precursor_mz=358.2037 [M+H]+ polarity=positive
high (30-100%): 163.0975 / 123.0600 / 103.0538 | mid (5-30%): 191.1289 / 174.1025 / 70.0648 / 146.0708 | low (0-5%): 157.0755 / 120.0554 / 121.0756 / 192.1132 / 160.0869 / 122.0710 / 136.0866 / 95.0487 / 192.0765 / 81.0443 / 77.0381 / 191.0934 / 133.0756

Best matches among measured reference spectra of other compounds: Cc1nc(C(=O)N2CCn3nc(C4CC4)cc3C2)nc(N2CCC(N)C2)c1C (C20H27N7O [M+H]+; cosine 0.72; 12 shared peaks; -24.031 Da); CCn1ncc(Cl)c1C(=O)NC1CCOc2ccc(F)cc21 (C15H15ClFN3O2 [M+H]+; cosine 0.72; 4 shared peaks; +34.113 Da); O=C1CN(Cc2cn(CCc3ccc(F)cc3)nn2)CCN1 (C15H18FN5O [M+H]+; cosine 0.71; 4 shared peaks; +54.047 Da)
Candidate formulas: C19H24FN5O (-0.2 ppm), C12H32N5O3PS (+0.2 ppm), C13H32ClN5O2S (-0.3 ppm), C11H26ClF2N9 (-1.0 ppm), C14H24F5N5 (+3.5 ppm); 21 CHNOPSFCl formulas within 5 ppm
So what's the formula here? C19H24FN5O
Any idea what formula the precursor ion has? C19H25FN5O+
Which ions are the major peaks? 191.1289 C10H15N4+, 174.1025 C10H12N3+, 163.0975 C8H11N4+, 123.0600 C8H8F+, 103.0538 C8H7+
Resolved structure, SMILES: Cc1nc(C(N)=O)nc(N2CCC(NC(C)c3ccccc3F)C2)c1C
MS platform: Orbitrap ID-X
Energy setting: NCE 60
